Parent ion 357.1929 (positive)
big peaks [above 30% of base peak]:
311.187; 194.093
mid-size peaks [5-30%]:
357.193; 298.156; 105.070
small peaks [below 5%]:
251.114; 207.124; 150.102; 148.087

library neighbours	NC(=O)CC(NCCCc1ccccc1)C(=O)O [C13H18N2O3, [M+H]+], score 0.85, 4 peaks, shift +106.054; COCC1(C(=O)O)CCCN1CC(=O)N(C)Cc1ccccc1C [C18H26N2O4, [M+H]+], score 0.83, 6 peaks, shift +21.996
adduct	[M+H]+
neutral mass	356.1848
formula	C19H24N4O3
fragments	311.187 C18H23N4O+, 194.093 C9H12N3O2+, 105.070 C8H9+
rdbe	10
smiles	Cc1ccccc1CN(C)C(=O)C1CCC(C(=O)O)N1c1cnn(C)c1
instrument	Bruker timsTOF Pro 2
collision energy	20 eV
ccs	183.1
